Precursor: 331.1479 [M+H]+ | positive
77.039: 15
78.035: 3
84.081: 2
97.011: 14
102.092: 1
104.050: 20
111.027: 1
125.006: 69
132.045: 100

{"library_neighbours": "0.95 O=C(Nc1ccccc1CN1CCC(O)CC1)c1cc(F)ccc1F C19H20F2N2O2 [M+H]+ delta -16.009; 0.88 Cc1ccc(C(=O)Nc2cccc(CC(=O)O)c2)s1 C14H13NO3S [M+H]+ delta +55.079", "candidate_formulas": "C14H25ClF2O4 (-1.0 ppm), C18H22N2O2S (+1.3 ppm), C20H23ClO2 (+6.0 ppm), C12H22ClF3N4O (-8.5 ppm); 58 CHNOPSFCl formulas within 10 ppm", "formula": "C18H22N2O2S", "fragments": "132.045 C8H6NO+, 125.006 C6H5OS+, 104.050 C7H6N+, 97.011 C5H5S+, 77.039 C6H5+", "smiles": "Cc1cscc1C(=O)Nc1ccccc1CN1CCC(O)CC1", "instrument": "Bruker timsTOF Pro 2", "collision_energy": "60 eV", "ccs": "178.8"}
